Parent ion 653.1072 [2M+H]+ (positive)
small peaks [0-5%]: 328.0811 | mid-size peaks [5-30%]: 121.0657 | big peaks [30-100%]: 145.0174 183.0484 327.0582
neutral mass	326.0492
formula	C14H15ClN2O3S
fragments	183.0484 C9H11O2S+
smiles	CC(NC(=O)c1cc(Cl)c[nH]1)c1ccc(S(C)(=O)=O)cc1
name	4-chloro-N-[1-(4-methanesulfonylphenyl)ethyl]-1H-pyrrole-2-carboxamide
instrument	Bruker timsTOF Pro 2
collision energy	40 eV
ccs	229.8
